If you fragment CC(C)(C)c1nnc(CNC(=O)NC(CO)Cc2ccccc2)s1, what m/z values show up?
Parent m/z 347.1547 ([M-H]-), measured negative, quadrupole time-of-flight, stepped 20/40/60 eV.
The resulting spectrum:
# mass/charge,rel. int.,Ion
87.0019,5,C2H3N2S-
96.0203,3,
98.0359,4,
112.9817,4,
116.0536,8,
143.0653,5,C6H11N2S-
176.0714,11,C10H10NO2-
213.0822,100,C8H13N4OS-
347.1564,51,C17H23N4O2S-
